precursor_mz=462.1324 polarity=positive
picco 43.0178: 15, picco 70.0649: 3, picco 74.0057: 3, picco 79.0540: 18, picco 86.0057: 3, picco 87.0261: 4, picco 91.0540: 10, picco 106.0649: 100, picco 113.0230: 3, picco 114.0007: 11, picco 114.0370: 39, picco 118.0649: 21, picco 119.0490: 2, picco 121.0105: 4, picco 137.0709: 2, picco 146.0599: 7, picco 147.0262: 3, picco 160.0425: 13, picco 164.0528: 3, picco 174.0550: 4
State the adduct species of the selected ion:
[M+H]+
Formula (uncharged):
C21H23N3O7S
Determine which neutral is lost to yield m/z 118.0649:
C13H16N2O7S
Known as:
Lenampicillin
Enter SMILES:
Cc1oc(=O)oc1COC(=O)C1N2C(=O)C(NC(=O)C(N)c3ccccc3)C2SC1(C)C
Instrument:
Orbitrap ID-X
Which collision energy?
NCE 60
